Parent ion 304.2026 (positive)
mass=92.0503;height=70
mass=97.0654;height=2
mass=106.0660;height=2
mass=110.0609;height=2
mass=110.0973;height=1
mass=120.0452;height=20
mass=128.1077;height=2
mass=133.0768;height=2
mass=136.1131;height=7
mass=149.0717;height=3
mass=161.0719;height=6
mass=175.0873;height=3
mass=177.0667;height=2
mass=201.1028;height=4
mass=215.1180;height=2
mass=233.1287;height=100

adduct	[M+H]+
candidate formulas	C17H25N3O2 (+2.1 ppm), C16H30ClNO2 (-3.9 ppm), C10H22FN9O (+7.2 ppm), C14H29N3O2S (-9.0 ppm); 10 CHNOPSFCl formulas within 10 ppm
formula	C17H25N3O2
fragments	233.1287 C13H17N2O2+; 120.0452 C7H6NO+; 92.0503 C6H6N+
neutral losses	C4H9N (pyrrolidine) to 233.1287
smiles	c1(C(=O)N2CC(OC)CC2CN2CCCC2)ncccc1C
name	2-[(2S,4S)-4-methoxy-2-[(pyrrolidin-1-yl)methyl]pyrrolidine-1-carbonyl]-3-methylpyridine
instrument	Bruker timsTOF Pro 2
collision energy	40 eV
ccs	171.5
